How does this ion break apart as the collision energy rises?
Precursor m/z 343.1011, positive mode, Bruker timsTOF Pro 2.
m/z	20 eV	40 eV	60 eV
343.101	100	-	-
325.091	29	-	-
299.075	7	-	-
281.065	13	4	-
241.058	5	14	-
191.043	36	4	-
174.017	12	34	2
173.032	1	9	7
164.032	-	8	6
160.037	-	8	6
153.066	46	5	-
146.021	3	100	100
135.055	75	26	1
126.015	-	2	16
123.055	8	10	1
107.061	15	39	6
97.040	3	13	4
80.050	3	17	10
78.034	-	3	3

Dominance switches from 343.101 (C14H14F3N4O3+) to 146.021 (C6H3F3N+) across the collision energy range.
1. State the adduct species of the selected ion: [M+H]+
2. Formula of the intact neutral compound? C14H13F3N4O3
3. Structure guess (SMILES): O=C(NC1COCC1Oc1cn[nH]c1)c1ccc(C(F)(F)F)cn1
